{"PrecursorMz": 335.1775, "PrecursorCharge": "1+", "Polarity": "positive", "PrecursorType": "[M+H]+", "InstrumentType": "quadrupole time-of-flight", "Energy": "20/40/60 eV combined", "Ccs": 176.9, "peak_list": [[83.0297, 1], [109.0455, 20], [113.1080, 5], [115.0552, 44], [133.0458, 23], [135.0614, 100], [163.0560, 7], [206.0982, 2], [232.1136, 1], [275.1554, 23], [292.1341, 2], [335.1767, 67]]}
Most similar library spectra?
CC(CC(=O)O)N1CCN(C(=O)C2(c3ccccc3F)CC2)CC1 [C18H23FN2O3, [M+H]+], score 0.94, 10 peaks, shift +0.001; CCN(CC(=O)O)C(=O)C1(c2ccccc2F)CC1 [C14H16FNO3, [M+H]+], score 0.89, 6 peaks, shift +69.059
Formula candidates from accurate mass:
C16H28FO4P (-2.1 ppm), C18H23FN2O3 (+2.9 ppm), C16H20F2N6 (-4.6 ppm), C13H24ClFN6O (+5.4 ppm), C15H27FN2O3S (-7.2 ppm); 39 CHNOPSFCl formulas within 10 ppm
So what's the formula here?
C18H23FN2O3
Indicative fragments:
109.0455 = fluorobenzyl
Key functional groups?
carboxylic acid; amide; tertiary amine; benzene ring; piperazine; aryl fluoride
2D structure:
CC(CC(=O)O)N1CCN(C(=O)C2(c3cccc(F)c3)CC2)CC1
